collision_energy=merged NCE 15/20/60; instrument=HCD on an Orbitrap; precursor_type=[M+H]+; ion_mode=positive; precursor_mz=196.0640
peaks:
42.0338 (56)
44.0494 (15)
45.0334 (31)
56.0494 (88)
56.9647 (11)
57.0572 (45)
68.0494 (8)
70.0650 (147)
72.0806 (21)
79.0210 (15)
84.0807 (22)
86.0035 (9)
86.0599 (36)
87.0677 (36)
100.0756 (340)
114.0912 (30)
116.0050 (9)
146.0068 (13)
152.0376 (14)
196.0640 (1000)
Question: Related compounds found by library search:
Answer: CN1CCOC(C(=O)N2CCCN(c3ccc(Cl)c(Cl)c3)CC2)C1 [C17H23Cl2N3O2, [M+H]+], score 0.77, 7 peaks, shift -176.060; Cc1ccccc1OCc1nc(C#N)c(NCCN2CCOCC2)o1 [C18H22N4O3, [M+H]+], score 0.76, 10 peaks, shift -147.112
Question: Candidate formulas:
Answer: C6H13NO4S (+1.0 ppm), C9H10ClN3 (+2.0 ppm), C5H11FN3O2P (-2.9 ppm), C6H11ClFN3O (-3.8 ppm)
Question: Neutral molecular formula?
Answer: C6H13NO4S
Question: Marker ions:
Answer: 100.0756 = methylene-morpholinium
Question: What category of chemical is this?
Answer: Morpholines
Question: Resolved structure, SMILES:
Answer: OS(=O)(=O)CCN1CCOCC1
Question: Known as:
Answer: MES
